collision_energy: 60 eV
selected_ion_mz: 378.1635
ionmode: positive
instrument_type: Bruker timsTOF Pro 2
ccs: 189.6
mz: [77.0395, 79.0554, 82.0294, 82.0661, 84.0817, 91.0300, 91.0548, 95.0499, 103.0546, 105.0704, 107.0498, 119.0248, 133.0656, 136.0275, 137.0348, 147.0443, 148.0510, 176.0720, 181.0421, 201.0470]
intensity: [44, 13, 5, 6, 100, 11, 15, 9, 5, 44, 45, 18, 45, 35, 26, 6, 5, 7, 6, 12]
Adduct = [M+H]+
Neutral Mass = 377.1551
Precursor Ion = C19H22F2N3O3+
Diagnostic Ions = 84.0817 = tetrahydropyridinium (piperidine type)
Formula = C19H21F2N3O3
Rdbe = 10
Groups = urea, benzene ring, pyridine, piperidine
Smiles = O=C(Nc1cccnc1OCC(F)F)N1CCC(Oc2ccccc2)CC1
Name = N-[2-(2,2-difluoroethoxy)pyridin-3-yl]-4-phenoxypiperidine-1-carboxamide
